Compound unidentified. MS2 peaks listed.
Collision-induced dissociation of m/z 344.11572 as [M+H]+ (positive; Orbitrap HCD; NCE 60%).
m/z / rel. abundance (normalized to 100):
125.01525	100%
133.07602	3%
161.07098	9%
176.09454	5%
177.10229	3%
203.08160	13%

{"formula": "C18H18ClN3O2", "smiles": "CN1C(=O)CCc2cc(NC(=O)NCc3ccc(Cl)cc3)ccc21"}
